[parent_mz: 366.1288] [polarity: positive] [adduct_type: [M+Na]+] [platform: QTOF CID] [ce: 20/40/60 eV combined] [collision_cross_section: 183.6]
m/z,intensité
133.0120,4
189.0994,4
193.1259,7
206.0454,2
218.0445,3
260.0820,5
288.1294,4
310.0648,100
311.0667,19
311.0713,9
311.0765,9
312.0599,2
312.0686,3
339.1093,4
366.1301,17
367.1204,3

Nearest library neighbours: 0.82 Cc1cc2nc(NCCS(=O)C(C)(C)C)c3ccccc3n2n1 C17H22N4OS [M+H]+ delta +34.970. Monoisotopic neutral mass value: 343.1388. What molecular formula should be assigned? C15H25N3O2S2. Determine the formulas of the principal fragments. 310.0648 C11H17N3NaO2S2+, 260.0820 C11H15N3NaOS+. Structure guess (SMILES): CC(NC(=O)NCCS(=O)C(C)(C)C)c1csc(C2CC2)n1.
